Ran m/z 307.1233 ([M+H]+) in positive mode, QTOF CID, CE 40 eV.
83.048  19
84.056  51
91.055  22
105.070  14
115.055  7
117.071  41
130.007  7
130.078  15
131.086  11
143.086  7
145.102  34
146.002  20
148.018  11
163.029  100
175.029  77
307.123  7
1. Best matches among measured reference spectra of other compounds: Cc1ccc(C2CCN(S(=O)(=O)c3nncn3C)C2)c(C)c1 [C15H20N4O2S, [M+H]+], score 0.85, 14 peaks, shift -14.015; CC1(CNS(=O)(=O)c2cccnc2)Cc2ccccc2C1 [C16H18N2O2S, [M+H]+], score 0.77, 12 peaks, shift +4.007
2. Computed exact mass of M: 306.1150
3. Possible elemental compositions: C14H18N4O2S (+3.2 ppm), C11H17ClF2N6 (-3.6 ppm), C8H20F2N4O4S (-4.3 ppm), C13H20ClFN2O3 (+4.5 ppm); 43 CHNOPSFCl formulas within 10 ppm
4. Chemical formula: C14H18N4O2S
5. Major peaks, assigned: 146.002 C3H4N3O2S+; 145.102 C11H13+; 117.071 C9H9+; 91.055 C7H7+; 84.056 C3H6N3+
6. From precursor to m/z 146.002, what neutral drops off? C11H15N
7. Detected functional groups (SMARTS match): sulfonamide, benzene ring, pyrrolidine
8. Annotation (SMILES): Cn1cnnc1S(=O)(=O)N1CCC(C)(c2ccccc2)C1
